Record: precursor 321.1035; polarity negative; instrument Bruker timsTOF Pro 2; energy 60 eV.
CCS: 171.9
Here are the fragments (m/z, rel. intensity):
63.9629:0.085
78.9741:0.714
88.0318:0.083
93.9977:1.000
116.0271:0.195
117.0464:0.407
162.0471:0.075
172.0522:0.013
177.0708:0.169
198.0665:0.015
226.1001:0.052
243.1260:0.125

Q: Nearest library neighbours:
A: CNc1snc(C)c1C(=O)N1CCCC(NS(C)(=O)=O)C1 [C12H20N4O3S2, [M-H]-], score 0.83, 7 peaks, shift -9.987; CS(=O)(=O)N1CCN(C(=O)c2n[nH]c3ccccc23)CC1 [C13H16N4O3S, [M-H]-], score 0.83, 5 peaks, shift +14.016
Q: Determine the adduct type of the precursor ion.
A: [M-H]-
Q: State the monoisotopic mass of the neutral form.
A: 322.1100
Q: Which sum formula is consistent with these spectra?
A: C14H18N4O3S
Q: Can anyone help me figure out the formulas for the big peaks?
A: 117.0464 C7H5N2-; 93.9977 CH4NO2S-; 78.9741 HNO2S-
Q: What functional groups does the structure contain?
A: amide, sulfonamide, benzene ring, piperidine, pyrazole
Q: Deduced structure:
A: CS(=O)(=O)NC1CCCN(C(=O)c2n[nH]c3ccccc23)C1
